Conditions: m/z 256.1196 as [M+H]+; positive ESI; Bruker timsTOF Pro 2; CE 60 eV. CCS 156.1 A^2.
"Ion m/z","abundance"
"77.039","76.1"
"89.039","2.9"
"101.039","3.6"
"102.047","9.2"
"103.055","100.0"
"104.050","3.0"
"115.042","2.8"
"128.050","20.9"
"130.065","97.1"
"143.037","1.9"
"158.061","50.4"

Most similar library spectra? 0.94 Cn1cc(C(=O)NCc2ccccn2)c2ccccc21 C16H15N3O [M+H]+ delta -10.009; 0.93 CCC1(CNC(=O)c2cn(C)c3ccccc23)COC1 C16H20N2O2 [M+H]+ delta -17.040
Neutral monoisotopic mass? 255.1120
Anyone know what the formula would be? C13H13N5O
Which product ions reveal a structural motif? 130.065 = indolylmethyl (quinolinium), 77.039 = phenyl
Elucidated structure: Cn1cnnc1NC(=O)c1cn(C)c2ccccc12
Common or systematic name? 1-methyl-N-(4-methyl-4H-1,2,4-triazol-3-yl)-1H-indole-3-carboxamide
